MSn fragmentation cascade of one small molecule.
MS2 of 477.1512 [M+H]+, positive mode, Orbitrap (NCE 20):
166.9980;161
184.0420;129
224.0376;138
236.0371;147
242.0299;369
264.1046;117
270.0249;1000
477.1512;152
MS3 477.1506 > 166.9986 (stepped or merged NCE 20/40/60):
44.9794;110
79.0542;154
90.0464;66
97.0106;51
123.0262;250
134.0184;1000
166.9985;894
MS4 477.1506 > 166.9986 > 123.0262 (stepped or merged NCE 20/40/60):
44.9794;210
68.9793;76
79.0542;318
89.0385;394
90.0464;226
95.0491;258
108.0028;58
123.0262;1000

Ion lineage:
C23H29N2O5S2+ -(C15H22N2O5)-> C8H7S2+ -(CS)-> C7H7S+
- Provide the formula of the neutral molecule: C23H28N2O5S2
- Name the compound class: Carboxylic acids and derivatives / Amino acids, peptides, and analogues
- Annotated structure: CCOC(=O)C(CCc1ccccc1)NC1CSC(c2cccs2)CN(CC(=O)O)C1=O
- Best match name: Temocapril
